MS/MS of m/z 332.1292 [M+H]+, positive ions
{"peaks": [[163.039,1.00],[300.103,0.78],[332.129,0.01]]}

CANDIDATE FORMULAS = C18H18FNO4 (-0.2 ppm), C14H17N7OS (+1.2 ppm), C11H24ClFN3O3P (-2.6 ppm), C12H22N5O2PS (-3.8 ppm); 31 CHNOPSFCl formulas within 5 ppm
FORMULA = C18H18FNO4
PRECURSOR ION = C18H19FNO4+
SMILES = COC(=O)c1ccc(C(=O)NCC(OC)c2cccc(F)c2)cc1
INSTRUMENT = Orbitrap ID-X
COLLISION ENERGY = NCE 15%
